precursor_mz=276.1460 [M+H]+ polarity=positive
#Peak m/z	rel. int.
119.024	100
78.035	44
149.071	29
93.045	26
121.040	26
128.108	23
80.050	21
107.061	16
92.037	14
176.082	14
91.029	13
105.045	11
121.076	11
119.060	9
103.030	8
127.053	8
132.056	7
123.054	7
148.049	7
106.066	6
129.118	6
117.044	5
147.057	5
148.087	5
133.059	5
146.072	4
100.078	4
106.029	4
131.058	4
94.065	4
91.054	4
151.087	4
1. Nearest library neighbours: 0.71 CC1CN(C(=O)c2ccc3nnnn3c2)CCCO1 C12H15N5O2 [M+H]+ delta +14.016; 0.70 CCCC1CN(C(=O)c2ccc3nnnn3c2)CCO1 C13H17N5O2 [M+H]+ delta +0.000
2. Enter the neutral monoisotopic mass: 275.1382
3. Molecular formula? C13H17N5O2
4. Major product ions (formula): 128.108 C7H14NO+, 80.050 C5H6N+, 78.035 C5H4N+
5. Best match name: 2-ethyl-2-methyl-4-{[1,2,3,4]tetrazolo[1,5-a]pyridine-6-carbonyl}morpholine
6. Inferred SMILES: CCC1(C)CN(C(=O)c2ccc3nnnn3c2)CCO1
7. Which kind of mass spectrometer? Bruker timsTOF Pro 2
8. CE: 40 eV
9. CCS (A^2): 169.3
